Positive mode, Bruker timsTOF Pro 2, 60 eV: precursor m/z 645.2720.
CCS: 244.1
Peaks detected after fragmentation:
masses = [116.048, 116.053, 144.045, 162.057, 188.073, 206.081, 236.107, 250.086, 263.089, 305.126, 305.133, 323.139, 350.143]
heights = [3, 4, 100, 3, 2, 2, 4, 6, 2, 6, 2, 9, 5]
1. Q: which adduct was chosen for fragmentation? [2M+H]+
2. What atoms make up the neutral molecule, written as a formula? C19H18N2O3
3. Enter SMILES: c12cc[nH]c1cccc2C(=O)N1CCOC(c2cccc(O)c2)C1
4. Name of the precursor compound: 3-[4-(1H-indole-4-carbonyl)morpholin-2-yl]phenol
